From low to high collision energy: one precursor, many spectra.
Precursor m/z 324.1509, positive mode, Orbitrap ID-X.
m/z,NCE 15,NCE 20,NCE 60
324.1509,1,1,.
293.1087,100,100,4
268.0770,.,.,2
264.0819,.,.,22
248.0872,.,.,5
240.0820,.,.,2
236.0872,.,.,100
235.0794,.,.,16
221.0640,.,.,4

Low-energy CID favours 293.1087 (C18H14FN2O+), whereas high-energy CID favours 236.0872 (C16H11FN+).
- In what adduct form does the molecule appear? [M+H]+
- Chemical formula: C19H18FN3O
- Structure, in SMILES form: CNCc1ccc(-c2[nH]c3cc(F)cc4c3c2CCNC4=O)cc1
- Which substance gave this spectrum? Rucaparib
